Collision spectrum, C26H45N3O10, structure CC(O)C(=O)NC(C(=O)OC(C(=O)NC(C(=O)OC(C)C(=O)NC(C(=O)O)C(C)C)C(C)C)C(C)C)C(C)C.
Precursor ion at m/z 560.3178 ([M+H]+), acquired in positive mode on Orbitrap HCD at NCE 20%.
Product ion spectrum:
Ion m/z | Abundance | label
----- | ----- | -----
514.3124 | 13 | C25H44N3O8+
443.2395 | 4 | C21H35N2O8+
389.2303 | 3 | 
371.2177 | 41 | C18H31N2O6+
343.2227 | 100 | C17H31N2O5+
272.1493 | 14 | C13H22NO5+
200.1280 | 7 | C10H18NO3+
172.1331 | 18 | C9H18NO2+
172.0967 | 16 | C8H14NO3+
144.1016 | 7 | C7H14NO2+
